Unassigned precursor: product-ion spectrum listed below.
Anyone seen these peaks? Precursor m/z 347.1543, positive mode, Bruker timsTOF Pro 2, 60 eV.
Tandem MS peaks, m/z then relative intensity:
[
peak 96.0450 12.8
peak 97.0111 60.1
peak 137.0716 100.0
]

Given [M+H]+, one obtains M = 347.1543 - 1.0073 = 346.1470 Da.
Accurate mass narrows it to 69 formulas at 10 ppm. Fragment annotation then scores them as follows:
C10H22N10S2 0.0 ppm, 100%
C11H21F3N4O5 +1.8 ppm, 100%
C17H22N4O2S +2.0 ppm, 100%
C12H23ClN8S +4.4 ppm, 100%
C14H20F2N4O4 +5.1 ppm, 100%
On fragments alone C17H22N4O2S and C10H22N10S2 are a draw. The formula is C17H22N4O2S (+2.0 ppm, RDBE 9).
Assigned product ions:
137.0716 C7H9N2O+, loss of C10H14N2OS
97.0111 C5H5S+, loss of C12H18N4O2
96.0450 C5H6NO+, loss of C12H17N3OS
We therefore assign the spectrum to Cc1nc(C)c(CC(=O)N2CCN(Cc3ccsc3)CC2)c(=O)[nH]1, a compound of formula C17H22N4O2S.
